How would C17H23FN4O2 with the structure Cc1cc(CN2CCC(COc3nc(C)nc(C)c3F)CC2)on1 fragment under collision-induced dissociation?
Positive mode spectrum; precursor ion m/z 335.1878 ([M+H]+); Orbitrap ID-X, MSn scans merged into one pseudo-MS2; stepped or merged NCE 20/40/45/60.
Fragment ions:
peakList = [(42.0338,12.6),(43.0179,2.1),(68.0493,31.5),(82.0650,2.1),(96.0443,50.2),(98.0963,15.5),(110.0963,6.1),(193.1334,100.0),(252.1506,3.1),(267.1254,3.3),(335.1877,16.4)]
